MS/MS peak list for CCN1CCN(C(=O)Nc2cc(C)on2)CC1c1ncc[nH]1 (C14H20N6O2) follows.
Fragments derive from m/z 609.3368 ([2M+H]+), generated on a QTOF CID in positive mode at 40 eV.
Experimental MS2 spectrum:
strong (>30%): 113.1081 181.1447 237.1339 305.1719
medium (5-30%): 111.0901 125.0347
CCS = 251.4
